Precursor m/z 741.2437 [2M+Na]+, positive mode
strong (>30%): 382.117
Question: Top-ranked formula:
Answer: C21H17N3O3
Question: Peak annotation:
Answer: 382.117 C21H17N3NaO3+
Question: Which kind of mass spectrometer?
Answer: Bruker timsTOF Pro 2
Question: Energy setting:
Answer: 20 eV
Question: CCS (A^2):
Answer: 280.0
